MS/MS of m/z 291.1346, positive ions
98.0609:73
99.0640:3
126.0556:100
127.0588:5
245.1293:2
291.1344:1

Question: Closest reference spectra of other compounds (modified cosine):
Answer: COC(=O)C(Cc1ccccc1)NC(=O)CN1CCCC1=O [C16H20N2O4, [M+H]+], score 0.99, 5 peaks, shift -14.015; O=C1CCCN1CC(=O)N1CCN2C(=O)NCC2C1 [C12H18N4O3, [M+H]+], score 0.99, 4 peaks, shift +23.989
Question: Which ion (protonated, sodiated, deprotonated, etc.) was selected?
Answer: [M+H]+
Question: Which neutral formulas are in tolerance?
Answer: C7H20ClFN6O3 (+1.3 ppm), C15H18N2O4 (+2.3 ppm), C10H18F4N2O3 (+6.8 ppm), C8H15FN8O3 (+7.6 ppm), C14H21F2O2P (+9.0 ppm); 28 CHNOPSFCl formulas within 10 ppm
Question: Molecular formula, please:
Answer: C15H18N2O4
Question: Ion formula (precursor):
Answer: C15H19N2O4+
Question: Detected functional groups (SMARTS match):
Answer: carboxylic acid, amide, lactam, benzene ring
Question: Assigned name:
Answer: (2R)-2-[2-(2-oxopyrrolidin-1-yl)acetamido]-3-phenylpropanoic acid
Question: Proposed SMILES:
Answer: C(c1ccccc1)C(NC(=O)CN1CCCC1=O)C(=O)O
Question: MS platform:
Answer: Bruker timsTOF Pro 2
Question: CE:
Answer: 20 eV
Question: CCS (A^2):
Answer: 166.1
